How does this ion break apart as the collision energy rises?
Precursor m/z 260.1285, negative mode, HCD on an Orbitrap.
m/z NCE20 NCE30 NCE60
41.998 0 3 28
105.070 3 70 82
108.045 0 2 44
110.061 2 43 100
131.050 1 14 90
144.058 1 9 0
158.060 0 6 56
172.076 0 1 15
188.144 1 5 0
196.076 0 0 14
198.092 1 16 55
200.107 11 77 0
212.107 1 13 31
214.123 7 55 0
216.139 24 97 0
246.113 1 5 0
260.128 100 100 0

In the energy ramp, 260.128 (C15H18NO3-) starts as the base peak and 110.061 (C6H8NO-) ends as it.
ADDUCT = [M-H]-
FORMULA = C15H19NO3
SMILES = Cc1cccc(C(=O)N2CCCCC2C(=O)O)c1C
NAME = 1-(2,3-DIMETHYLBENZOYL)PIPERIDINE-2-CARBOXYLIC ACID
